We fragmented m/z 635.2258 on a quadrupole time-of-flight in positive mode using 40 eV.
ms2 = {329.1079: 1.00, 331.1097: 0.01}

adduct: [2M+Na]+
formula: C16H16F2N2O2
